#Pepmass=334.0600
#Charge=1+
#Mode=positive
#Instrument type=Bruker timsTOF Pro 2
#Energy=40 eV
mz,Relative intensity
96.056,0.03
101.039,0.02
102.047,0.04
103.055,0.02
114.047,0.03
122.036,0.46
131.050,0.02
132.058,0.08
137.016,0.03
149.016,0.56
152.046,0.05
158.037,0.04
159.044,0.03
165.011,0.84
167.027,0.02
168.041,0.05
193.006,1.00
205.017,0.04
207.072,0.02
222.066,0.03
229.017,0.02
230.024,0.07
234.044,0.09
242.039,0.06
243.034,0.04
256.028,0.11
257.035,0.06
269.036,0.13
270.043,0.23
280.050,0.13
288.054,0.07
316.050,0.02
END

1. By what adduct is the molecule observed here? [M+H]+
2. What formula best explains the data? C15H12ClN3O4
3. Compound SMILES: c1c(Cl)ccc2c1C=C(C(=O)Nc1ccn(CC(=O)O)n1)CO2
